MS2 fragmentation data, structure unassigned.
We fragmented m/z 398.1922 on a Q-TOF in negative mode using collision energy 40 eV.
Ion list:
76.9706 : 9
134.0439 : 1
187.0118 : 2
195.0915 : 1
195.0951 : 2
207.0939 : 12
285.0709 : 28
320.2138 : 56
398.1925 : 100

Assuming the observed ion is [M-H]-, M is 398.1922 + 1.0073 = 399.1995 Da.
formula_candidates=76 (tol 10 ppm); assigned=C19H30FN3O3S; error=+0.7 ppm; rdbe=6
Taking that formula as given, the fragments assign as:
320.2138 C18H27FN3O-, loss of CH2O2S
285.0709 C12H14FN2O3S-, loss of C7H15N
207.0939 C11H12FN2O-, loss of C8H17NO2S
76.9706 CHO2S-, loss of C18H28FN3O
The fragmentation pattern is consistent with CC(C)N(CCN1CCCCCC1)C(=O)c1ccc(F)c(NS(C)(=O)=O)c1, formula C19H30FN3O3S.
